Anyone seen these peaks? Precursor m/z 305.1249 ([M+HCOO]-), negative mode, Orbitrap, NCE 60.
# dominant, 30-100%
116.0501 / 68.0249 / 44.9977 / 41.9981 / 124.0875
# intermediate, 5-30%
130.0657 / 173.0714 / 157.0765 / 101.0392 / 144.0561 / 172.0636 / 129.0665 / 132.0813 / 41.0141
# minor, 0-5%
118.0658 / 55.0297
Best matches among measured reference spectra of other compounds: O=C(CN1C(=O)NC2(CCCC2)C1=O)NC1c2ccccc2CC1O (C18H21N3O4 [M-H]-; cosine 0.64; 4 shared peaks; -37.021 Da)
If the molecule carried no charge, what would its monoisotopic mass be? 260.1273
Possible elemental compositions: C10H20ClF3N2 (-0.1 ppm), C13H24OS2 (-0.6 ppm), C13H16N4O2 (-2.4 ppm); 6 CHNOPSFCl formulas within 5 ppm
Formula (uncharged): C13H16N4O2
Precursor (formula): C14H17N4O4-
